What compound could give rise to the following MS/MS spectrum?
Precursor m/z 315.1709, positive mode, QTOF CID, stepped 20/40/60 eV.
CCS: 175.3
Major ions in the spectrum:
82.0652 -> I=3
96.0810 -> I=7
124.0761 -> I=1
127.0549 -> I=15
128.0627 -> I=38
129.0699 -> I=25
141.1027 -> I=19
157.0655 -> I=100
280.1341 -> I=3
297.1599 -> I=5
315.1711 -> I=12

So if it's [M+H]+, the molecule itself is 315.1709 - 1.0073 = 314.1636 Da.
Candidates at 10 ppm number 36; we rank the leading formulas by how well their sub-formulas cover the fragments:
C9H24FN6O3P +1.5 ppm, 99%
C18H22N2O3 +1.8 ppm, 99%
C9H27N6O2PS -5.6 ppm, 96%
C8H20F2N8O3 +3.1 ppm, 80%
Fragment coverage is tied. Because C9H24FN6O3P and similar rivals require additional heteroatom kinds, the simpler C18H22N2O3 is chosen (+1.8 ppm; RDBE 9).
Interpretation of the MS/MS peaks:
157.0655 C11H9O+, loss of C7H14N2O2
141.1027 C7H13N2O+, loss of C11H10O2
129.0699 C10H9+, loss of C8H14N2O3
128.0627 C10H8+, loss of C8H15N2O3
127.0549 C10H7+, loss of C8H16N2O3
Substructure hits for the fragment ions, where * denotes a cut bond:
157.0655 *C(=O)c1ccc2c(c1)CCC=C2
141.1027 *N1CCCC(*)(CC(N)=O)C1
129.0699 *c1ccc2c(c1)CCC=C2
128.0627 *c1ccc2c(c1)CCC=C2
Taken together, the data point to OC1(CC(N)=O)CCCN(C(=O)c2ccc3c(c2)CCC=C3)C1 (C18H22N2O3).
